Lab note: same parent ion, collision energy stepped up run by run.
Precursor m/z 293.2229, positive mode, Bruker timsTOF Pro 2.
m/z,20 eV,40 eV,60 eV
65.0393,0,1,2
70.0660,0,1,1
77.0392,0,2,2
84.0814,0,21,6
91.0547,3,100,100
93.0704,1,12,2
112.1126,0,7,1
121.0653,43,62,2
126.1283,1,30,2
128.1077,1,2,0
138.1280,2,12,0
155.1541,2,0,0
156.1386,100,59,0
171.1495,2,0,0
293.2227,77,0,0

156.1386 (C9H18NO+) rules the low-energy spectrum, and 91.0547 (C7H7+) rules the high-energy one.
1. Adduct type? [M+H]+
2. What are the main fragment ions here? 156.1386 C9H18NO+, 138.1280 C9H16N+, 126.1283 C8H16N+, 121.0653 C8H9O+, 93.0704 C7H9+, 91.0547 C7H7+, 84.0814 C5H10N+
3. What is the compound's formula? C17H28N2O2
4. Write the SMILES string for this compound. COc1ccccc1CNC1CCN(CC(C)(C)O)CC1
